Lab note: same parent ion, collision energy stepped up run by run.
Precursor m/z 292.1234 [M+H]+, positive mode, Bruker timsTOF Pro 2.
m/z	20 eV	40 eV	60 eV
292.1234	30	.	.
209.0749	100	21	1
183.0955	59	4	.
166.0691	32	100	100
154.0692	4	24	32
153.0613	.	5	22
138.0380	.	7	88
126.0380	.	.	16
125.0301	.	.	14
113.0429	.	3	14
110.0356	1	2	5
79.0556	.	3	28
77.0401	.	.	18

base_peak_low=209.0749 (C10H13N2OS+); base_peak_high=166.0691 (C9H12NS+)
1. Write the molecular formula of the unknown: C13H17N5OS
2. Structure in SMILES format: N(C(=O)NCCc1nc2c(s1)CCCC2)c1cn[nH]c1
